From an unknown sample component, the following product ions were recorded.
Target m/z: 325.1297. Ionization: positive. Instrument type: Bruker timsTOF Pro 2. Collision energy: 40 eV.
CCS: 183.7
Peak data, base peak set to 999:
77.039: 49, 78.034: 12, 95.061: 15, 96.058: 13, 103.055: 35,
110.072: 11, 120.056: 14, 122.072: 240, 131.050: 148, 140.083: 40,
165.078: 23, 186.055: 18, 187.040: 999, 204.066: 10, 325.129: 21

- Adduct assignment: [M+H]+
- Monoisotopic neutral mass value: 324.1222
- Write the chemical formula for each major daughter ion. 187.040 C11H7O3+, 131.050 C9H7O+, 122.072 C6H8N3+
- Elemental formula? C17H16N4O3
- Report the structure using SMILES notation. O=C(NC1CCc2ncnn2C1)c1ccc(Oc2ccccc2)o1
